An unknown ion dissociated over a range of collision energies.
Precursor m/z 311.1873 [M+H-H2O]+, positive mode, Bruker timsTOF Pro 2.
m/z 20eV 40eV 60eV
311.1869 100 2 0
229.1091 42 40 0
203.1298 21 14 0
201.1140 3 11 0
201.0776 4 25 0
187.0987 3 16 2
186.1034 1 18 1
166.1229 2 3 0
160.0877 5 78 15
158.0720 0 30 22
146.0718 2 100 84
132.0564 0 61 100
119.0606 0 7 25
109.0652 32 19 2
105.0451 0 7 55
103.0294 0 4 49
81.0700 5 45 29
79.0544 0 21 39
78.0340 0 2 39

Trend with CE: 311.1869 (C18H23N4O+) dominant early, 132.0564 (C7H6N3+) dominant late.
- Molecular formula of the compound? C18H24N4O2
- Please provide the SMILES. CC(O)(CC(=O)N1CCCN(c2ncccc2C#N)CC1)C1CC1
- So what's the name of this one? 2-[4-(3-cyclopropyl-3-hydroxybutanoyl)-1,4-diazepan-1-yl]pyridine-3-carbonitrile
